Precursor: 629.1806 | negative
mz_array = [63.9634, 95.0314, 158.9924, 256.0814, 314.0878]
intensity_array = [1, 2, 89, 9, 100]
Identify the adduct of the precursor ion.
[2M-H]-
What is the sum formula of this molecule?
C14H18FNO4S
Peak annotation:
256.0814 C12H15FNO2S-, 158.9924 C6H4FO2S-
What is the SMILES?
O=C(O)CN(C1CCCCC1)S(=O)(=O)c1ccc(F)cc1
Instrument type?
Bruker timsTOF Pro 2
CE:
40 eV
CCS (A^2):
236.0
